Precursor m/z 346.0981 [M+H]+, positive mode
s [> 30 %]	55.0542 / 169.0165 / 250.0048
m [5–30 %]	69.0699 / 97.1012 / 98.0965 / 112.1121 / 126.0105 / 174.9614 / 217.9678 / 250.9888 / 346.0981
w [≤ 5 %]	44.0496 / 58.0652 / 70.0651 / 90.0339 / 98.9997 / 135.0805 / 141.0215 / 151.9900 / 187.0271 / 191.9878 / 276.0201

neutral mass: 345.0914
formula: C14H20ClN3O3S
precursor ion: C14H21ClN3O3S+
fragments: 250.0048 C7H9ClN3O3S+, 169.0165 C7H6ClN2O+, 55.0542 C4H7+
groups: amide, sulfonamide, benzene ring, piperidine, aryl chloride
smiles: CC1CCCC(C)N1NC(=O)c1ccc(Cl)c(S(N)(=O)=O)c1
name: clopamide
instrument: Orbitrap ID-X
collision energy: NCE 45%
